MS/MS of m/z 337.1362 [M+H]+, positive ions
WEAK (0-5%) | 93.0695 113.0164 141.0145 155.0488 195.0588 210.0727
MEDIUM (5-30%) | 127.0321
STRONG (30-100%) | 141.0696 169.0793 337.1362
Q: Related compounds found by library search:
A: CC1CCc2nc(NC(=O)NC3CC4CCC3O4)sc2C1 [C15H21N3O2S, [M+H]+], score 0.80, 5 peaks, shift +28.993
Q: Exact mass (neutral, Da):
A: 336.1296
Q: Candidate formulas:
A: C18H22FO3P (-0.4 ppm), C20H20N2OS (-2.1 ppm), C13H22F5O2P (+3.5 ppm), C14H25ClF4S (-3.7 ppm), C11H19F2N6O2P (+4.2 ppm); 32 CHNOPSFCl formulas within 5 ppm
Q: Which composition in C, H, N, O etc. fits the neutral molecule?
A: C20H20N2OS
Q: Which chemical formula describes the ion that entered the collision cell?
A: C20H21N2OS+
Q: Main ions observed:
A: 169.0793 C8H13N2S+; 141.0696 C11H9+; 127.0321 C5H7N2S+
Q: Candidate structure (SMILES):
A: CC1CCc2nc(NC(=O)Cc3cccc4ccccc34)sc2C1
Q: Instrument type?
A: Orbitrap ID-X
Q: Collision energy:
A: NCE 20/45/60 merged
